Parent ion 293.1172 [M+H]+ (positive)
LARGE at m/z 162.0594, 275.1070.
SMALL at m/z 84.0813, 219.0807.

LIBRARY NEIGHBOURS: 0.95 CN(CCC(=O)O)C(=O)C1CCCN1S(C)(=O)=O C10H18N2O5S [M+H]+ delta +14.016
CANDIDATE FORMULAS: C19H16O3 (-0.1 ppm), C11H20N2O5S (+2.2 ppm), C14H19F3OS (-3.2 ppm), C13H22Cl2N2O (-3.4 ppm), C12H13FN6O2 (+5.2 ppm); 39 CHNOPSFCl formulas within 10 ppm
FORMULA: C11H20N2O5S
FRAGMENTS: 275.1070 C11H19N2O4S+; 219.0807 C8H15N2O3S+; 162.0594 C6H12NO2S+; 84.0813 C5H10N+
NEUTRAL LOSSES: H2O (water) to 275.1070
GROUPS: carboxylic acid; amide; sulfonamide; piperidine
SMILES: CC(CNC(=O)C1CCCCN1S(C)(=O)=O)C(=O)O
NAME: 3-[(1-methanesulfonylpiperidin-2-yl)formamido]-2-methylpropanoic acid
INSTRUMENT: Bruker timsTOF Pro 2
COLLISION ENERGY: 20 eV
CCS: 160.3
